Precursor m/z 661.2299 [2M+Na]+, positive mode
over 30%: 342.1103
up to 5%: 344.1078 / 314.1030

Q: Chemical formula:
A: C15H18ClN5O
Q: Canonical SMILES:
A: C1CC(C(=O)Nc2nnn(C)c2C)CN1c1ccccc1Cl
Q: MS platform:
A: Bruker timsTOF Pro 2
Q: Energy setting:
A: 40 eV
Q: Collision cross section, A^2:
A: 262.6
